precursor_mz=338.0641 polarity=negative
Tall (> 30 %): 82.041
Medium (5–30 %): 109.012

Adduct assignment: [M-H]-. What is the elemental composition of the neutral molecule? C14H17N3O3S2. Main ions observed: 109.012 C6H5S-, 82.041 C3H4N3-. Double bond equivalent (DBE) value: 8. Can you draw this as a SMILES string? O=C(CCc1ccsc1)Nc1ccnn1C1CCS(=O)(=O)C1. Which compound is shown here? N-[1-(1,1-dioxo-1lambda6-thiolan-3-yl)-1H-pyrazol-5-yl]-3-(thiophen-3-yl)propanamide. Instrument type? Bruker timsTOF Pro 2. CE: 60 eV. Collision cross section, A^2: 185.9.
